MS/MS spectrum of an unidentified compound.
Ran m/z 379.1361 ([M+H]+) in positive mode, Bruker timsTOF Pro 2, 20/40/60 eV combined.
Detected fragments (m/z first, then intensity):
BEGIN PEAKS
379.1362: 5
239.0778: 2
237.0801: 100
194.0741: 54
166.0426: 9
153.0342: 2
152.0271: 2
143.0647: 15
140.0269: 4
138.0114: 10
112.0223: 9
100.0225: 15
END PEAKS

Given [M+H]+, one obtains M = 379.1361 - 1.0073 = 378.1288 Da.
Taking C18H23ClN4OS from the 128 candidates at 10 ppm (+1.9 ppm error, RDBE 9).
Taking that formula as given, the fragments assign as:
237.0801 C10H13N4OS+, loss of C8H11Cl
194.0741 C9H12N3S+, loss of C9H12ClNO
166.0426 C7H8N3S+, loss of C11H16ClNO
143.0647 C6H11N2S+, loss of C12H13ClN2O
138.0114 C5H4N3S+, loss of C13H20ClNO
112.0223 C5H6NS+, loss of C13H18ClN3O
100.0225 C4H6NS+, loss of C14H18ClN3O
Fragmentation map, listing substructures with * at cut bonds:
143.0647 *N(C)Cc1nc(C)cs1
112.0223 *Cc1nc(C)cs1
100.0225 *c1nc(C)cs1
Conclusion: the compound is Cc1csc(CN(C)C(=O)NC2CCCN(c3ccccc3Cl)C2)n1, formula C18H23ClN4OS.
